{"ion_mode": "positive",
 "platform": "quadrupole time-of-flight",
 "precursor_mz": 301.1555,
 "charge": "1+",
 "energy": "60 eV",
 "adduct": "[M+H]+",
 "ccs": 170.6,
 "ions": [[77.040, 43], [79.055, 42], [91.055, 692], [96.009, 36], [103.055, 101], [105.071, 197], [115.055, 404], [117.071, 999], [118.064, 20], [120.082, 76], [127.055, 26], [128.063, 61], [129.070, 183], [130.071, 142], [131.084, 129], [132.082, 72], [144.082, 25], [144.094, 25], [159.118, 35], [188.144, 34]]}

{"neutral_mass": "300.1474", "precursor_ion": "C17H21N2O3+", "fragments": "132.082 C9H10N+, 129.070 C10H9+, 120.082 C8H10N+, 117.071 C9H9+, 115.055 C9H7+, 105.071 C8H9+, 103.055 C8H7+, 91.055 C7H7+", "diagnostic_ions": "91.055 = benzyl/tropylium; 77.040 = phenyl", "formula": "C17H20N2O3", "rdbe": "9", "groups": "carboxylic acid, tertiary amine, benzene ring, pyrrolidine", "smiles": "CC1(C)CC(c2ccccc2)CN1Cc1nc(C(=O)O)co1"}
